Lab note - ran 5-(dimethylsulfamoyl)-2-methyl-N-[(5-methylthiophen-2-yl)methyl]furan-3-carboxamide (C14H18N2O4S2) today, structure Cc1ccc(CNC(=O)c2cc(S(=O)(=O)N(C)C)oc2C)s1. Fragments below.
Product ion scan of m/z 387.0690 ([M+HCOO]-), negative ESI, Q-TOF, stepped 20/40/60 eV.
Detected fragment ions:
m/z	64.9712	106.0282	108.0127	110.0201	134.0253	179.0834	189.0388	204.0458	232.0424	233.0542	277.1023	341.0634
Abund	0.12	0.04	0.94	0.02	0.05	0.03	0.07	0.05	1.00	0.05	0.13	0.50
Ion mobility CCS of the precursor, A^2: 192.1
